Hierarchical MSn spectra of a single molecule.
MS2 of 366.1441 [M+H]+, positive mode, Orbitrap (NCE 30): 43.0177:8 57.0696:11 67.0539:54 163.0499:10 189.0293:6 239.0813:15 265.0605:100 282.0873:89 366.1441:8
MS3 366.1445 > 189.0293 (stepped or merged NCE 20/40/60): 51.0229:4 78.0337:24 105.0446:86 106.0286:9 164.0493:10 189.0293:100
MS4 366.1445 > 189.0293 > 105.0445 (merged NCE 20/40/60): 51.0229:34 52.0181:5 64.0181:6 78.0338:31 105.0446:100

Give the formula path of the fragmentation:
C20H20N3O4+ -(C11H15NO)-> C9H5N2O3+
1. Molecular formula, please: C20H19N3O4
2. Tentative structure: c1cc2c(=O)n(-c3ccccc3)c(=O)[nH]c2cc1C(=O)NC(CO)C1CC1
